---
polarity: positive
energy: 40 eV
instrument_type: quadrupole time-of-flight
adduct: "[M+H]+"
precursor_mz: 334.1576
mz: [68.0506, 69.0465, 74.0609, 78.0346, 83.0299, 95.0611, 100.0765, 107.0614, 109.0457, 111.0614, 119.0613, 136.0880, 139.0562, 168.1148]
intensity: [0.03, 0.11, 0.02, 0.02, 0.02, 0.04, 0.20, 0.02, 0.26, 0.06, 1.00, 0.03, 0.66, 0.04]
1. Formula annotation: C17H20FN3O3
2. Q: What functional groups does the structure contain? amide, methoxy, benzene ring, pyrrolidine, imidazole, aryl fluoride
3. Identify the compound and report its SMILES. COc1ccc(F)cc1CC(=O)N1CC(OC)CC1c1ncc[nH]1
